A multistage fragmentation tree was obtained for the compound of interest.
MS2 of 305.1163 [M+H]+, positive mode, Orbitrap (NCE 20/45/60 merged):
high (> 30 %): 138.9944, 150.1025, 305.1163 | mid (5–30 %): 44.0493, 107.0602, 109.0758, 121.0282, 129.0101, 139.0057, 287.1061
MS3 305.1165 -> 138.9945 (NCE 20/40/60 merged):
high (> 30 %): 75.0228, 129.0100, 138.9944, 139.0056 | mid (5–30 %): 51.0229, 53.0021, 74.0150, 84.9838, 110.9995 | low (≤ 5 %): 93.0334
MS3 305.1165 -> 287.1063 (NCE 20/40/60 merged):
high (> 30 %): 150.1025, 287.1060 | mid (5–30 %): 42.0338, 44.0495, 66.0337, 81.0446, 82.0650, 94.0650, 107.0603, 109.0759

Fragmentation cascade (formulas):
C15H18ClN4O+ -(C8H14N4)-> C7H4ClO+
C15H18ClN4O+ -(H2O)-> C15H16ClN4+
{"formula": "C15H17ClN4O", "smiles": "Cc1cc(N(C)C)nc(CNC(=O)c2cccc(Cl)c2)n1"}
